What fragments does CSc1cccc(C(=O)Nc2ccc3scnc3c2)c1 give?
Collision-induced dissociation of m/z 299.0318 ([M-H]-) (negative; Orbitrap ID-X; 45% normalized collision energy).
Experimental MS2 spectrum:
108.003 100 C6H4S-
123.027 45 C7H7S-
123.998 13
149.017 38 C7H5N2S-
174.996 85 C8H3N2OS-
282.999 22 C14H7N2OS2-
284.007 80 C14H8N2OS2-
299.030 58 C15H11N2OS2-
